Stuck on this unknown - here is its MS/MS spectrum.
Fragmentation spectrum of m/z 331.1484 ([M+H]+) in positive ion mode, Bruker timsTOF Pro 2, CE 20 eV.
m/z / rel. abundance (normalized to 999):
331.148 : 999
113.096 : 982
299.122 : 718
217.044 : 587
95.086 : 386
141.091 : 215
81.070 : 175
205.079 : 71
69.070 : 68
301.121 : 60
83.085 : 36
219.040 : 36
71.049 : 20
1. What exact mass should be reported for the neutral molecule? 330.1402
2. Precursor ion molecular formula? C18H23N2O2S+
3. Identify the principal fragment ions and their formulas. 299.122 C17H19N2OS+; 217.044 C11H9N2OS+; 205.079 C11H13N2S+; 141.091 C8H13O2+; 113.096 C7H13O+; 95.086 C7H11+; 81.070 C6H9+; 69.070 C5H9+
4. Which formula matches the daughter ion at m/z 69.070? C5H9+
5. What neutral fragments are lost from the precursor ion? CH4O (methanol) to 299.122
6. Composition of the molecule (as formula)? C18H22N2O2S
7. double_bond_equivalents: 9
8. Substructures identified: amide, methoxy, benzene ring, thiazole
9. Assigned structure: C=CC(C)(CCOC)C(=O)Nc1nc(Cc2ccccc2)cs1
10. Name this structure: N-(4-benzyl-1,3-thiazol-2-yl)-2-(2-methoxyethyl)-2-methylbut-3-enamide
